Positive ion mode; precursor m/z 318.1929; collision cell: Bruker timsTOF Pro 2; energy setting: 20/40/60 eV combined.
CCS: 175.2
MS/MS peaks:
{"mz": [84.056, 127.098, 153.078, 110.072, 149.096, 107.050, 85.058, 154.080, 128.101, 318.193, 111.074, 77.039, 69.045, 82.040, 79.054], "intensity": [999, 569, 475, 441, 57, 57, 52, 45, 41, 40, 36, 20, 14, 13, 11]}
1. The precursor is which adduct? [M+H]+
2. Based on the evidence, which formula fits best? C16H23N5O2
3. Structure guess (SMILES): CCCOc1cccc(CNC(=O)NC(C)c2nncn2C)c1
